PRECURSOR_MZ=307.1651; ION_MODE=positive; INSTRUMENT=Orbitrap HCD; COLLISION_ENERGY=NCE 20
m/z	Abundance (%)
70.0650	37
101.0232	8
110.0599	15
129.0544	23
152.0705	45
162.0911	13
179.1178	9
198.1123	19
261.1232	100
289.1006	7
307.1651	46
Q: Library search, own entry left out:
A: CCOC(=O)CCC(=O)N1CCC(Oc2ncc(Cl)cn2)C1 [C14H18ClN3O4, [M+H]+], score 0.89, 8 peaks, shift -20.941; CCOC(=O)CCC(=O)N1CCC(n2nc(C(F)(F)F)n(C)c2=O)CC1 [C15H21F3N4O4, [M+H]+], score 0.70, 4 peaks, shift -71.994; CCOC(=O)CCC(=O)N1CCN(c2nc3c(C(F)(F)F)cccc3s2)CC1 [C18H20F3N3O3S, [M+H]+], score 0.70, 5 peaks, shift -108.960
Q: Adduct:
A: [M+H]+
Q: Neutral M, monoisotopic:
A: 306.1580
Q: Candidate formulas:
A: C16H22N2O4 (-0.4 ppm), C11H23ClN6O2 (+2.4 ppm), C11H22F4N2O3 (+3.8 ppm), C17H23FN2S (+4.0 ppm), C13H23FN2O5 (-4.2 ppm); 12 CHNOPSFCl formulas within 5 ppm
Q: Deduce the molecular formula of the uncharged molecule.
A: C16H22N2O4
Q: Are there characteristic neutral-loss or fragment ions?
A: 70.0650 = pyrrolinium (proline/pyrrolidine immonium)
Q: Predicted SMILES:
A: CCOC(=O)CCC(=O)N1CCC(Oc2ccc(C)cn2)C1
